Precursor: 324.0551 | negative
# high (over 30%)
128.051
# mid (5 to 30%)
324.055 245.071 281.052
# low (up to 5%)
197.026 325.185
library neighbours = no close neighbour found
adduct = [M-H]-
formula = C17H12ClN3O2
fragments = 281.052 C16H10ClN2O-; 245.071 C16H9N2O-; 128.051 C9H6N-
groups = amide, benzene ring, pyridine, aryl chloride
smiles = NC(=O)c1cc(NC(=O)c2cccc3ncccc23)ccc1Cl
instrument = Bruker timsTOF Pro 2
collision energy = 40 eV
ccs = 177.0
